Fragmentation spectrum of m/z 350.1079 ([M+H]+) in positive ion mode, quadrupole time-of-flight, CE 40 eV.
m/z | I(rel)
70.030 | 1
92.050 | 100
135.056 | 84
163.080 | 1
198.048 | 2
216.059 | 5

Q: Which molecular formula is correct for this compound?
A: C17H17ClFN3O2
Q: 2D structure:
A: O=C(NCc1ccccn1)N1CCOC(c2ccc(F)c(Cl)c2)C1
